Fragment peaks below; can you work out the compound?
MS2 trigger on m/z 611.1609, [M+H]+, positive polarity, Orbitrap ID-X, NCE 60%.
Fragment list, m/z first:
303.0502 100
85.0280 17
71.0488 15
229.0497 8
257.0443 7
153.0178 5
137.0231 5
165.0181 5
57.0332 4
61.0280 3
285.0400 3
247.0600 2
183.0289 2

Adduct [M+H]+ -> M = 611.1609 - 1.0073 = 610.1536 Da
5 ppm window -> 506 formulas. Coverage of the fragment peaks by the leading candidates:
C27H21F3N8O6 0.0 ppm, 100%
C30H33Cl2FO8 0.0 ppm, 100%
C22H27N8O11P -0.1 ppm, 100%
C23H26F4N4O11 +0.3 ppm, 100%
C27H30O16 +0.4 ppm, 100%
Result: C27H30O16 (+0.4 ppm, RDBE 13). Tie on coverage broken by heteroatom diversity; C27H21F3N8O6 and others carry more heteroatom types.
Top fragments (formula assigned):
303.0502 C15H11O7+, loss of C12H20O9
257.0443 C14H9O5+, loss of C13H22O11
165.0181 C8H5O4+, loss of C19H26O12
153.0178 C7H5O4+, loss of C20H26O12; flavonoid A-ring RDA ion (1,3A+)
137.0231 C7H5O3+, loss of C20H26O13
85.0280 C4H5O2+, loss of C23H26O14
71.0488 C4H7O+, loss of C23H24O15
Solution: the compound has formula C27H30O16 and SMILES CC1OC(OCC2OC(Oc3c(-c4ccc(O)c(O)c4)oc4cc(O)cc(O)c4c3=O)C(O)C(O)C2O)C(O)C(O)C1O.
Compound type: Phenylpropanoids and polyketides > Flavonoids > Flavonoid glycosides
